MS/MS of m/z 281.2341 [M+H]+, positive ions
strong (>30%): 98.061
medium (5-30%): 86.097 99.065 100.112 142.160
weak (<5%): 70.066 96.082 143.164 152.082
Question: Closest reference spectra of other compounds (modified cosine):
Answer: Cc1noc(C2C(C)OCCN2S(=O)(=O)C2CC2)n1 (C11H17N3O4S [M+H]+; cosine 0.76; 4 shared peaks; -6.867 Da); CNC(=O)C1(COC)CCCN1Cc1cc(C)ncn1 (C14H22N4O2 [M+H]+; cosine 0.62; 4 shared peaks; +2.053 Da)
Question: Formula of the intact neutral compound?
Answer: C15H28N4O
Question: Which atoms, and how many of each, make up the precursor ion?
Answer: C15H29N4O+
Question: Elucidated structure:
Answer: CC(C)CN(Cc1nnc(N2CCCC2)o1)CC(C)C
Question: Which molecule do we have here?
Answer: bis(2-methylpropyl)({[5-(pyrrolidin-1-yl)-1,3,4-oxadiazol-2-yl]methyl})amine
Question: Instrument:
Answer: Bruker timsTOF Pro 2
Question: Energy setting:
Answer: 60 eV
Question: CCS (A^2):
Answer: 174.0
